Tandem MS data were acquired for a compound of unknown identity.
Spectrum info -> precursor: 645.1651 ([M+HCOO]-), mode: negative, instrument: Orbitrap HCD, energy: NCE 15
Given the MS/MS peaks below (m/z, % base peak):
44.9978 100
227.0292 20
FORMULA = C26H25F9N2O4
SMILES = c1(C(F)(F)F)ccc2c(c1)C(N(Cc1cc(C(F)(F)F)cc(C(F)(F)F)c1)C(=O)OC)CC(CC)N2C(=O)OCC
NAME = Torcetrapib
